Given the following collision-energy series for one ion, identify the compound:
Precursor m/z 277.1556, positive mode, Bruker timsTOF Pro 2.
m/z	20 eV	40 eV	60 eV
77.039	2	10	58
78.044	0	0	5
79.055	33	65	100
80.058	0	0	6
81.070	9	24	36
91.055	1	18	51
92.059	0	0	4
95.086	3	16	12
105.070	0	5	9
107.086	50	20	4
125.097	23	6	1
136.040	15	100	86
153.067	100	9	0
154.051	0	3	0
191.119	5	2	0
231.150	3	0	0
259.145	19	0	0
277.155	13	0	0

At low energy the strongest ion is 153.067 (C7H9N2O2+), but at high energy 79.055 (C6H7+) outgrows it.
1. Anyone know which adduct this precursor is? [M+H]+
2. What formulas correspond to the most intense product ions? 259.145 C15H19N2O2+, 153.067 C7H9N2O2+, 136.040 C7H6NO2+, 125.097 C8H13O+, 107.086 C8H11+, 95.086 C7H11+, 91.055 C7H7+, 81.070 C6H9+
3. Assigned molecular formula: C15H20N2O3
4. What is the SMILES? O=C(NC1CCOC12CCCC2)c1cc(C2CC2)on1
